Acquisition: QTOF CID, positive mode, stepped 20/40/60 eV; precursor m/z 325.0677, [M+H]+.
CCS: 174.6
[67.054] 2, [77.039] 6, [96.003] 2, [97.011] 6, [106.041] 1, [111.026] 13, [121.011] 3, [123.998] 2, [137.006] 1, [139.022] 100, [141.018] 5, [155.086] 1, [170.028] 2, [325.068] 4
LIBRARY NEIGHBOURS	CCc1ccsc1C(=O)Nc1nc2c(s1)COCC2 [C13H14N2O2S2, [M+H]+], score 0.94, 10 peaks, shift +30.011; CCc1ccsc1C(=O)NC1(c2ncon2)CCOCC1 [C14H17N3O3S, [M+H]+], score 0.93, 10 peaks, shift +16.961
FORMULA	C14H16N2O3S2
FRAGMENTS	139.022 C7H7OS+, 111.026 C6H7S+, 97.011 C5H5S+
RDBE	8
SMILES	CCOC(=O)c1csc(CNC(=O)c2sccc2CC)n1
